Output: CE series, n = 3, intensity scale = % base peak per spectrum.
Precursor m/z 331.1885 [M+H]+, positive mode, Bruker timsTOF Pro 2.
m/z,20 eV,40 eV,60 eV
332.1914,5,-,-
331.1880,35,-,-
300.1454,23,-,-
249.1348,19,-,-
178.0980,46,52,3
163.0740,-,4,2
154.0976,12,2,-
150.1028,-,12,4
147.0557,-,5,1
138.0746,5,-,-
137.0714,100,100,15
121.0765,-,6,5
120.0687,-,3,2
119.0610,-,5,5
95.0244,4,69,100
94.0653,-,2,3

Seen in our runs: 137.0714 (C7H9N2O+) tops the low-energy scan, 95.0244 (C4H3N2O+) tops the high-energy scan.
- Peak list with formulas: 300.1454 C15H18N5O2+, 249.1348 C12H17N4O2+, 178.0980 C9H12N3O+, 154.0976 C7H12N3O+, 150.1028 C8H12N3+, 137.0714 C7H9N2O+, 95.0244 C4H3N2O+
- What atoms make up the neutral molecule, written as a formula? C16H22N6O2
- Structural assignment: CCCn1cc(C(=O)NC2CC(=O)N(C)C2c2ccnn2C)cn1
- Identity: N-[(2R,3R)-1-methyl-2-(1-methyl-1H-pyrazol-5-yl)-5-oxopyrrolidin-3-yl]-1-propyl-1H-pyrazole-4-carboxamide
